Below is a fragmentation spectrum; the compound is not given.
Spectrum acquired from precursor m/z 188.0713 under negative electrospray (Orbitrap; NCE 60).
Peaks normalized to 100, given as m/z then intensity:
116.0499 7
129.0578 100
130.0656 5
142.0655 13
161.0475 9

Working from [M-H]-: M = 188.0713 + 1.0073 = 189.0786 Da.
Considering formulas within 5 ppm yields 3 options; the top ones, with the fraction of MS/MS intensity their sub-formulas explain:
C11H11NO2 -2.1 ppm, 100%
C6H12ClN5 +2.4 ppm, 0%
C6H11F4NO +4.8 ppm, 0%
Flag: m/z 129.0578 has no C6H12ClN5-derived formula; C11H11NO2 gives C9H7N-.
Fragment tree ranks C11H11NO2 first (-2.1 ppm, RDBE 7).
Consistent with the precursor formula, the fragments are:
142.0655 C10H8N-, loss of formic acid (or H2O + CO) (CH2O2)
130.0656 C9H8N-, loss of C2H2O2
129.0578 C9H7N-, loss of C2H3O2
116.0499 C8H6N-, loss of C3H4O2
Parts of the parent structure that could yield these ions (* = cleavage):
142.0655 *Cn1c(C)cc2ccccc21
130.0656 *n1c(C)cc2ccccc21
129.0578 *n1c(C)cc2ccccc21
116.0499 *c1cc2ccccc2n1*
Correct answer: Cc1cc2ccccc2n1CC(=O)O with formula C11H11NO2
